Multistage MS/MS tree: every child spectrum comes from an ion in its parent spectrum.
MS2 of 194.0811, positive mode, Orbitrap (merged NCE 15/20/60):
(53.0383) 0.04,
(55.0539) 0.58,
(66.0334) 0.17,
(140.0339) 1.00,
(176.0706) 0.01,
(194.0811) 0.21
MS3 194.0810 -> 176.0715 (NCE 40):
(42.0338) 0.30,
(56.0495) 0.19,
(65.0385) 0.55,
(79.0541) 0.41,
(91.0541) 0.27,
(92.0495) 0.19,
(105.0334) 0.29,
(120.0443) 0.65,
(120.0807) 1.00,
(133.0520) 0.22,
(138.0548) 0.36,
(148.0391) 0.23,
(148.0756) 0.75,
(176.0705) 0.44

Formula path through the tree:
C10H12NO3+ -(H2O)-> C10H10NO2+
What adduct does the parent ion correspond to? [M+H]+. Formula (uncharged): C10H11NO3. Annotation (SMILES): O=C(O)c1ccnc(OC2CCC2)c1.
